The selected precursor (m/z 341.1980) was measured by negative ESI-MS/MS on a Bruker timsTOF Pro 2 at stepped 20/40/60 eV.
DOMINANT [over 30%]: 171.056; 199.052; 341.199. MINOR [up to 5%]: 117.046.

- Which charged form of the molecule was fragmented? [M-H]-
- Which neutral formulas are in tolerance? C19H26N4O2 (-0.9 ppm), C10H28FN8O2P (-1.2 ppm), C14H27ClN8 (+1.6 ppm), C16H32F2O3S (+3.7 ppm), C12H31N4O5P (+6.0 ppm); 32 CHNOPSFCl formulas within 10 ppm
- Best-fit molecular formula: C19H26N4O2
- Functional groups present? amide; tertiary amine; benzene ring; piperidine; pyrimidine
- Compound: 2-(3-{4-[(dimethylamino)methyl]piperidin-1-yl}-3-oxopropyl)-3,4-dihydroquinazolin-4-one
- Proposed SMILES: CN(C)CC1CCN(C(=O)CCc2nc3ccccc3c(=O)[nH]2)CC1
